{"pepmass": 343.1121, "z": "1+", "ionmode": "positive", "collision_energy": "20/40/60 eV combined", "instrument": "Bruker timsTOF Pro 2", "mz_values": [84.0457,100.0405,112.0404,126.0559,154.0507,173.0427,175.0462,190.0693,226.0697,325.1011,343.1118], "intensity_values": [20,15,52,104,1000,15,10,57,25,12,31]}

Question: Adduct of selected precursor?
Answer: [M+H]+
Question: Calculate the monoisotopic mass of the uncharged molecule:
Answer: 342.1038
Question: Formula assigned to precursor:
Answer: C18H19N2O3S+
Question: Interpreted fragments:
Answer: 190.0693 C11H12NS+; 154.0507 C7H8NO3+; 126.0559 C6H8NO2+; 112.0404 C5H6NO2+
Question: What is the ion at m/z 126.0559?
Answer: C6H8NO2+
Question: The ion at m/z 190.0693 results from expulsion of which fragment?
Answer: C7H7NO3
Question: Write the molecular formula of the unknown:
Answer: C18H18N2O3S
Question: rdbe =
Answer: 11
Question: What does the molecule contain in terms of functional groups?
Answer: amide, imide, benzene ring, thiophene
Question: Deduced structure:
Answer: Cc1ccsc1-c1cccc(NC(=O)CCN2C(=O)CCC2=O)c1
